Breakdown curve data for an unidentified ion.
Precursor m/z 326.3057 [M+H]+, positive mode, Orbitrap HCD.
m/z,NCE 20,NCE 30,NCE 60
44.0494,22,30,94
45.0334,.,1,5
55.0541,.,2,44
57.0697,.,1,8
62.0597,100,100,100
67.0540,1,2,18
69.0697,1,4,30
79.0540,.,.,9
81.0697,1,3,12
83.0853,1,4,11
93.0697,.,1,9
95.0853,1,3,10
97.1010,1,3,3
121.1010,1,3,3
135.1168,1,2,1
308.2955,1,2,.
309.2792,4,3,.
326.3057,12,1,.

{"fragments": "83.0853 C6H11+, 81.0697 C6H9+, 69.0697 C5H9+, 67.0540 C5H7+, 62.0597 C2H8NO+, 55.0541 C4H7+, 44.0494 C2H6N+", "formula": "C20H39NO2", "name": "n-oleoylethanolamine", "smiles": "CCCCCCCCC=CCCCCCCCC(=O)NCCO"}
